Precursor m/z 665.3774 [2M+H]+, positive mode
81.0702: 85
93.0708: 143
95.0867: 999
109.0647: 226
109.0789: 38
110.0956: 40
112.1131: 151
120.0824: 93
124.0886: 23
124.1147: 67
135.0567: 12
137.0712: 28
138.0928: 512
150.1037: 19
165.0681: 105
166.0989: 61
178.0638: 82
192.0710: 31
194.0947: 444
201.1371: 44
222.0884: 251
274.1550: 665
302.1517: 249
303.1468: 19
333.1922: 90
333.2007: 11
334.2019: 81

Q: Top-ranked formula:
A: C17H24N4O3
Q: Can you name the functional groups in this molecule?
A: amide; lactam; morpholine; pyrrolidine; pyrazole
Q: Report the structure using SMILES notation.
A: CN1C(=O)COC(C(=O)N2CCC3(CCC3)C2)C1c1cnn(C)c1
Q: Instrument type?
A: Bruker timsTOF Pro 2
Q: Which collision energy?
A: 60 eV
Q: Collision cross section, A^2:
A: 267.4
